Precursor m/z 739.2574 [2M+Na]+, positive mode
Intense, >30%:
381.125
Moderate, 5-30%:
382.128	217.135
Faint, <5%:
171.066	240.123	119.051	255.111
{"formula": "C19H22N2O3S", "precursor_ion": "C38H44N4NaO6S2+", "smiles": "CC1CN(C(=O)c2ccccc2CS(=O)(=O)c2ccccc2)CCN1", "name": "1-{2-[(benzenesulfonyl)methyl]benzoyl}-3-methylpiperazine", "instrument": "Bruker timsTOF Pro 2", "collision_energy": "60 eV", "ccs": "266.1"}
